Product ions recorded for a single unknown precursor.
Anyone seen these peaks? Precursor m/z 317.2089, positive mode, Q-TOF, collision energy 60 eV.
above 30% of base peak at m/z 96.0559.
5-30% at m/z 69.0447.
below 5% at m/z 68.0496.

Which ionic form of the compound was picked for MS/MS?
[M+H]+
Neutral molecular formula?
C16H24N6O
SMILES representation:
CN(C)Cc1cc(OC2CCN(Cc3cnn(C)n3)C2)ccn1
